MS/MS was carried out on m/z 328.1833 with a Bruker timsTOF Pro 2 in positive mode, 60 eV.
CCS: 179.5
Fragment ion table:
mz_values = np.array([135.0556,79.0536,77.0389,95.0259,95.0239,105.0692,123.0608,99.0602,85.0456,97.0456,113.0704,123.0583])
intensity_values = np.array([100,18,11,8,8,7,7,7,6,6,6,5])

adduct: [M+H]+
formula: C16H23F2N3O2
smiles: COC1(CNC(=O)c2cnn(C3CC3)c2)CCC(C(F)F)CC1
